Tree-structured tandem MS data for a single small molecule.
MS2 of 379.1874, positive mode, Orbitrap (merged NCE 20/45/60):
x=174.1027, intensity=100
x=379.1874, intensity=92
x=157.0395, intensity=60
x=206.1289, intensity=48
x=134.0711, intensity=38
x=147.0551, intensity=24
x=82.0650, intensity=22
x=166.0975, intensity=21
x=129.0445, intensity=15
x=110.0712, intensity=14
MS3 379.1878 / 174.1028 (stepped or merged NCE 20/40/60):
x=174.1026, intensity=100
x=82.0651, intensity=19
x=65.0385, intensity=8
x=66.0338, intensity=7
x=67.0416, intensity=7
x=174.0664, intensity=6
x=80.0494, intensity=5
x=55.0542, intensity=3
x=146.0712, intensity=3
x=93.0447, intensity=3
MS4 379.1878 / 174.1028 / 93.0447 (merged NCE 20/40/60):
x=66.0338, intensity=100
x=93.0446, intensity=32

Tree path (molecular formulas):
C20H23N6O2+, minus C10H11N3O2 gives C10H12N3+, minus C5H7N gives C5H5N2+
1. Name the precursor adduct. [M+H]+
2. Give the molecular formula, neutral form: C20H22N6O2
3. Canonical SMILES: COC1CC(CNC(=O)c2cnc3cnccc3c2)N(c2cc(C)ncn2)C1
